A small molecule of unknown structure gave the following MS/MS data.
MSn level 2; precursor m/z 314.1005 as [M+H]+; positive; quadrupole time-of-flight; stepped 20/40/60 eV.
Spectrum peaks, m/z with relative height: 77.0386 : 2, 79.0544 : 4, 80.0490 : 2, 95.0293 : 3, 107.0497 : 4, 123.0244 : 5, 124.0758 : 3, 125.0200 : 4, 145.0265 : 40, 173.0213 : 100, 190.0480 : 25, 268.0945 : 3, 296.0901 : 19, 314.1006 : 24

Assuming [M+H]+, subtracting the adduct gives 314.1005 - 1.0073 = 313.0932 Da for the neutral.
Mass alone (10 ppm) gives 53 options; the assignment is C15H14F3NO3, error +2.1 ppm, RDBE 8.
Diagnostic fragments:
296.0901 C15H13F3NO2+, loss of water (H2O)
190.0480 C8H7F3NO+, loss of C7H8O2
173.0213 C8H4F3O+, loss of C7H11NO2
145.0265 C7H4F3+, loss of C8H11NO3
123.0244 C7H4FO+, loss of C8H11F2NO2
107.0497 C7H7O+, loss of C8H8F3NO2
79.0544 C6H7+, loss of C9H8F3NO3
Formula C15H14F3NO3 - structure O=C(O)C1CC2CCC1N2C(=O)c1ccc(C(F)F)cc1F.
